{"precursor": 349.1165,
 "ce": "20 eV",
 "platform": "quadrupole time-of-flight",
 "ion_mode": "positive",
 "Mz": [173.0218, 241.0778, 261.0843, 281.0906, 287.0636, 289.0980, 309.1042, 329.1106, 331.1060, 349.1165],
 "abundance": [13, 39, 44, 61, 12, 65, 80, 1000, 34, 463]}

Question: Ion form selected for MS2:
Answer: [M+H]+
Question: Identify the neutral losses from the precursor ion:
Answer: FH (hydrogen fluoride) to 329.1106
Question: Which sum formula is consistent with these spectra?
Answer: C18H15F3N2O2
Question: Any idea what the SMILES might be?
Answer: FC(F)(F)c1ccccc1C(=O)Nc1cccc(NC(=O)C2CC2)c1
Question: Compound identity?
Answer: N-(3-cyclopropaneamidophenyl)-2-(trifluoromethyl)benzamide
